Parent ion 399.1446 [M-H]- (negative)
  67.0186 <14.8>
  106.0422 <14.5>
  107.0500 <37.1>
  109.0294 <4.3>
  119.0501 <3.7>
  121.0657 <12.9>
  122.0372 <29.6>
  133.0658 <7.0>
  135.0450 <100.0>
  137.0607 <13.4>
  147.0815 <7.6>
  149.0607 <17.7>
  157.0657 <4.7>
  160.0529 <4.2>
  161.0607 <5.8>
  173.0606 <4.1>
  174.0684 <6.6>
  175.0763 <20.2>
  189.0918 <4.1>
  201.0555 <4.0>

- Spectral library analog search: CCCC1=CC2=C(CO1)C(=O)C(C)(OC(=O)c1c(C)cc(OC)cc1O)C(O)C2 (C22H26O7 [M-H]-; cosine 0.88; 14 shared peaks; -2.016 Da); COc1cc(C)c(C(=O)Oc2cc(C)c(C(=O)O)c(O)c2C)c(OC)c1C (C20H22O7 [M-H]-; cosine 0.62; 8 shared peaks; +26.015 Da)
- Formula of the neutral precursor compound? C22H24O7
- What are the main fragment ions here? 175.0763 C11H11O2-; 149.0607 C9H9O2-; 137.0607 C8H9O2-; 135.0450 C8H7O2-; 122.0372 C7H6O2-; 107.0500 C7H7O-; 106.0422 C7H6O-; 67.0186 C4H3O-
- Which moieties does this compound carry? ester, ketone, phenol, alcohol, methoxy, benzene ring
- Structure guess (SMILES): CC=CC1=CC2=C(CO1)C(=O)C(C)(OC(=O)c1c(C)cc(O)cc1OC)C(O)C2
- Compound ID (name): Kasanosin C
- Instrument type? Orbitrap ID-X
- Which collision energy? NCE 60
